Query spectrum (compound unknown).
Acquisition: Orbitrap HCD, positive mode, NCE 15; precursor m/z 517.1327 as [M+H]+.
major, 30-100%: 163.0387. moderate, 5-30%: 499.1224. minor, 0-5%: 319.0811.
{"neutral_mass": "516.1268", "precursor_ion": "C25H25O12+", "neutral_losses": "H2O (water) to 499.1224", "diagnostic_ions": "163.0387 = caffeoyl acylium", "formula": "C25H24O12", "rdbe": "14", "class": "Alcohols and polyols", "np_class": "Shikimates and Phenylpropanoids > Phenylpropanoids (C6-C3)", "groups": "carboxylic acid, ester, phenol, alcohol, benzene ring", "name": "Dicaffeoylquinic acid", "smiles": "O=C(C=Cc1ccc(O)c(O)c1)OC1CC(O)(C(=O)O)CC(OC(=O)C=Cc2ccc(O)c(O)c2)C1O"}
